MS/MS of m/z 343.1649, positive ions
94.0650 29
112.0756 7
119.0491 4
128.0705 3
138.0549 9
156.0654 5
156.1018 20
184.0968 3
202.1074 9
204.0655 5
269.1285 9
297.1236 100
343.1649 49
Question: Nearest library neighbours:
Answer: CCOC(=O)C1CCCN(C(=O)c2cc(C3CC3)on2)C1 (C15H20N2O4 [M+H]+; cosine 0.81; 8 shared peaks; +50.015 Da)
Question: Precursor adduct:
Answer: [M+H]+
Question: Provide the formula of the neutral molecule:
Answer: C19H22N2O4
Question: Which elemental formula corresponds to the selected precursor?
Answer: C19H23N2O4+
Question: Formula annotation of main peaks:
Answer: 297.1236 C17H17N2O3+; 269.1285 C16H17N2O2+; 156.1018 C8H14NO2+; 156.0654 C7H10NO3+; 138.0549 C7H8NO2+; 112.0756 C6H10NO+; 94.0650 C6H8N+
Question: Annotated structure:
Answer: CCOC(=O)C1CCCN(C(=O)c2cc(-c3ccc(C)cc3)on2)C1
Question: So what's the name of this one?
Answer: ethyl 1-[5-(4-methylphenyl)-1,2-oxazole-3-carbonyl]piperidine-3-carboxylate
Question: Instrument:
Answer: Orbitrap ID-X
Question: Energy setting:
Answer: 20% (normalized)
